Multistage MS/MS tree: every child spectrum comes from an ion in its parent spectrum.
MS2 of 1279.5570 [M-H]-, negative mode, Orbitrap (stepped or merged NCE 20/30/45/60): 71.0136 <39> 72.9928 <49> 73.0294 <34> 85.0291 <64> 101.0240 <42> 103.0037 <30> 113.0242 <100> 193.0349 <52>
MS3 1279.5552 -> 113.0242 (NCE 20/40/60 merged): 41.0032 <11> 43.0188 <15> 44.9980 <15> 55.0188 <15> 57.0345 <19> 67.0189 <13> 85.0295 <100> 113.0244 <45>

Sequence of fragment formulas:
C59H91O30- -(C54H86O27)-> C5H5O3-
Formula: C59H92O30
Smiles: CC1OC(OC(=O)C23CCC4(C)C(=CCC5C6(C)CC(O)C(OC7OC(C(=O)O)C(O)C(O)C7O)C(C)(C(=O)O)C6CCC54C)C2CC(C)(C)CC3O)C(OC2OC(C)C(O)C(OC3OCC(O)(CO)C3OC3OC(CO)C(O)C(O)C3O)C2O)C(O)C1O
